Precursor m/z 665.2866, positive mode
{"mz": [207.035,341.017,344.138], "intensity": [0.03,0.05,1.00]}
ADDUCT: [2M+Na]+
NEUTRAL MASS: 321.1489
FORMULA: C16H20FN3O3
SMILES: CN(CCN1CCOC1=O)C1CCN(c2ccccc2F)C1=O
INSTRUMENT: Bruker timsTOF Pro 2
COLLISION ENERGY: 40 eV
CCS: 237.4
